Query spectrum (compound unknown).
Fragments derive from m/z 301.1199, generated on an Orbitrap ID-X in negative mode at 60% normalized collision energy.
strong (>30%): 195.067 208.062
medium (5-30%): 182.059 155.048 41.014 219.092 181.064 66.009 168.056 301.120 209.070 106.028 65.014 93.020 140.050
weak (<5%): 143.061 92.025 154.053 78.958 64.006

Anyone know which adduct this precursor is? [M-H]-
Best-fit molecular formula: C17H14N6
Top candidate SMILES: n12ncnc1nc(-c1ccccc1)cc2NCc1cccnc1
